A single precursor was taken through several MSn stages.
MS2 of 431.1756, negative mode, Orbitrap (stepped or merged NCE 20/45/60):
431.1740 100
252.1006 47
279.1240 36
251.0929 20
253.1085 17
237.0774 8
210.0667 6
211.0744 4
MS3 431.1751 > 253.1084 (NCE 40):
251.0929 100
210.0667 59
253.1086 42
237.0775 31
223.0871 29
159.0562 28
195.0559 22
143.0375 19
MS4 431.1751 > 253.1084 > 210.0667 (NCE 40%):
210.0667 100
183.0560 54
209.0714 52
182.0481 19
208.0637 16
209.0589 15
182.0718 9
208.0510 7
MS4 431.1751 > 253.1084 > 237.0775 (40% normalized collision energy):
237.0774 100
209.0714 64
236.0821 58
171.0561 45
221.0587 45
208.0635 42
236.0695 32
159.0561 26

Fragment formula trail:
C21H27N4O4S- -(C7H14O3S)-> C14H13N4O- -(C2H5N)-> C12H8N3O-
C21H27N4O4S- -(C7H14O3S)-> C14H13N4O- -(CH4)-> C13H9N4O-
{"adduct": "[M-H]-", "formula": "C21H28N4O4S", "name": "RIP2 kinase inhibitor 2", "smiles": "c1(Nc2ccnc3cc(OCCOC)c(S(=O)(=O)C(C)(C)C)cc23)n[nH]c(C)c1C"}
